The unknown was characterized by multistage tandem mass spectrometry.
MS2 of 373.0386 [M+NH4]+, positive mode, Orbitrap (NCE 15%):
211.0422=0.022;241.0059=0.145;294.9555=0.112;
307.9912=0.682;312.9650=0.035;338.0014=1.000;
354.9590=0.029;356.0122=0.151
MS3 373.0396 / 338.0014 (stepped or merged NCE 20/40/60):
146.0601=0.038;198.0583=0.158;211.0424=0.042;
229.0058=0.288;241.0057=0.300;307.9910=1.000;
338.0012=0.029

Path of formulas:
C12H19Cl2N2O5S+, minus H5NO gives C12H14Cl2NO4S+
FORMULA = C12H15Cl2NO5S
SMILES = CS(=O)(=O)c1ccc(C(O)C(CO)NC(=O)C(Cl)Cl)cc1
NAME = thiamphenicol
